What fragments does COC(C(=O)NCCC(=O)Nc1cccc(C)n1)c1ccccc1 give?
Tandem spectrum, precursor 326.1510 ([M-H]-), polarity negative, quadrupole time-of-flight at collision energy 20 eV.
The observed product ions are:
326.151 Th / 640 "C18H20N3O3-"
311.127 Th / 38 "C17H17N3O3-"
204.076 Th / 34 "C10H10N3O2-"
178.096 Th / 32 "C9H12N3O-"
164.071 Th / 110 "C9H10NO2-"
161.072 Th / 999 "C9H9N2O-"
107.062 Th / 325 "C6H7N2-"
